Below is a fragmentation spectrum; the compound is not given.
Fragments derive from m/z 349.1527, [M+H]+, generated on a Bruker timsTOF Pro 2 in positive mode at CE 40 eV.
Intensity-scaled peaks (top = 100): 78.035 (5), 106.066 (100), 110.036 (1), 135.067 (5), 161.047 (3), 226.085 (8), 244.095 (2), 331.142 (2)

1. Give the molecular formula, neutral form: C17H16N8O
2. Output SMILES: Cc1ccnc2nc(C(=O)Nc3ccn(CCc4ccccn4)n3)nn12
3. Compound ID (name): 7-methyl-N-{1-[2-(pyridin-2-yl)ethyl]-1H-pyrazol-3-yl}-[1,2,4]triazolo[1,5-a]pyrimidine-2-carboxamide
